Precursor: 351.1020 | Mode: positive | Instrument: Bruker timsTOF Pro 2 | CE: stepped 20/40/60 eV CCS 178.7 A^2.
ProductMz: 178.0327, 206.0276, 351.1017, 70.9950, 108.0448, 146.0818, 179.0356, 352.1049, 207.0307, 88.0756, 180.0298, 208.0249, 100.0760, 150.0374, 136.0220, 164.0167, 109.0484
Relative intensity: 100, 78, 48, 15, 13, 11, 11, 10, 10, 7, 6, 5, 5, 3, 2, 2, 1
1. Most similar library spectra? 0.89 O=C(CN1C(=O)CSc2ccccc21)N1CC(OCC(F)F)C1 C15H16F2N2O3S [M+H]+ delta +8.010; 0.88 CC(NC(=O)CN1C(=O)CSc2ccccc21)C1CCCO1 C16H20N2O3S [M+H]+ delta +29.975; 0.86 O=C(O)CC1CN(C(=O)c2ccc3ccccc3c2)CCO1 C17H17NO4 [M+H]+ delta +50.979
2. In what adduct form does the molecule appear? [M+H]+
3. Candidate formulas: C12H21ClF2O7 (+1.0 ppm), C22H16F2S (+1.8 ppm), C16H18N2O5S (+3.1 ppm), C12H18N2O10 (-4.1 ppm); 113 CHNOPSFCl formulas within 10 ppm
4. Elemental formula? C16H18N2O5S
5. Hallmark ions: 100.0760 = methylene-morpholinium
6. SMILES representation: Cc1ccc(-c2nc(CC(=O)OCC(=O)N3CCOCC3)cs2)o1
